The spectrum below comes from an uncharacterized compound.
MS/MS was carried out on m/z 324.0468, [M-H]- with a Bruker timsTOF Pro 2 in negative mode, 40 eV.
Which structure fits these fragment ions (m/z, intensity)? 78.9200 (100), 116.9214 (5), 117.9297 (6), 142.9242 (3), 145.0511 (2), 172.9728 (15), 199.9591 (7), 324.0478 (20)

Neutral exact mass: 325.0538. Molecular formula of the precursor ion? C12H15BrN5O-. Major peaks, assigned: 172.9728 C5H6BrN2-; 78.9200 Br-. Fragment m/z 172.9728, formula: C5H6BrN2-. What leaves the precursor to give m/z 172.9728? C7H9N3O. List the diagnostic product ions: 78.9200 = bromide. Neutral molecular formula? C12H16BrN5O. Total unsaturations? 7. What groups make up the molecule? amide; imidazole; pyrazole; aryl bromide. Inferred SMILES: CCc1n[nH]c(C(=O)N(C)Cc2nccn2C)c1Br.
